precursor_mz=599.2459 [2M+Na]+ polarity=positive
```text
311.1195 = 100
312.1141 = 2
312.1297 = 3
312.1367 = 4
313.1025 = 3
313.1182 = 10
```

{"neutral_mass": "288.1296", "formula": "C16H20N2OS", "precursor_ion": "C32H40N4NaO2S2+", "fragments": "311.1195 C16H20N2NaOS+", "rdbe": "8", "instrument": "Bruker timsTOF Pro 2", "collision_energy": "40 eV"}
